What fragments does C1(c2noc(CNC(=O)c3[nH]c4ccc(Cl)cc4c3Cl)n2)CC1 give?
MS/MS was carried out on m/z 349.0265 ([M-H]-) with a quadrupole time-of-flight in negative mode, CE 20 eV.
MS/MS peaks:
97.0043 ... 79
183.9728 ... 412 "C8H4Cl2N-"
203.0015 ... 70 "C10H4ClN2O-"
208.9672 ... 28 "C9H3Cl2N2-"
210.9833 ... 81 "C9H5Cl2N2-"
226.9783 ... 101 "C9H5Cl2N2O-"
238.9785 ... 641 "C10H5Cl2N2O-"
349.0267 ... 1000 "C15H11Cl2N4O2-"
CCS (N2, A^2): 184.3
